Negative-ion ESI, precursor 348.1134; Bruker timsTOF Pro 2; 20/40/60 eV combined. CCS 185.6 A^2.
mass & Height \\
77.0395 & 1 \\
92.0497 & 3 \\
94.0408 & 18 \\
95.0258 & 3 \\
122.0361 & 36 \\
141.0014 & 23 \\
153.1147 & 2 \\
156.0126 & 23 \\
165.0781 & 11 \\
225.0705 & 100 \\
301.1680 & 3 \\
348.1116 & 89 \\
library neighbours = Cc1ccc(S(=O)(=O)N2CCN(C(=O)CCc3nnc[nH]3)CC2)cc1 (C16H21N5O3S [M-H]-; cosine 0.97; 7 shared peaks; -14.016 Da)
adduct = [M-H]-
neutral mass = 349.1209
formula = C15H19N5O3S
fragments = 225.0705 C10H13N2O2S-, 156.0126 C6H6NO2S-, 141.0014 C6H5O2S-, 122.0361 C5H4N3O-, 94.0408 C4H4N3-
smiles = O=C(CCc1nnc[nH]1)N1CCN(S(=O)(=O)c2ccccc2)CC1
